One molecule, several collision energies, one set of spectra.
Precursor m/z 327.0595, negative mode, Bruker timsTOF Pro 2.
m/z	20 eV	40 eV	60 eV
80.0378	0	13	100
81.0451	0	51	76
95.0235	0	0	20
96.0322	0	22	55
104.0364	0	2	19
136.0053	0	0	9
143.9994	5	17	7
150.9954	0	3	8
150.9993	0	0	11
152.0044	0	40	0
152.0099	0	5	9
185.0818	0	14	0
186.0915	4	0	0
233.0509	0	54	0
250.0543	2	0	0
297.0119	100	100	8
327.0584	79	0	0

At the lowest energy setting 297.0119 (C10H9N4O3S2-) is the base peak; at the highest, 80.0378 (C4H4N2-) is.
1. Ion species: [M-H]-
2. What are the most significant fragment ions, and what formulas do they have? 297.0119 C10H9N4O3S2-; 143.9994 C4H4N2O2S-; 81.0451 C4H5N2-; 80.0378 C4H4N2-
3. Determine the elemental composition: C12H16N4O3S2
4. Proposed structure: Cc1ncc(S(=O)(=O)Nc2cccc(N=S(C)(C)=O)c2)[nH]1
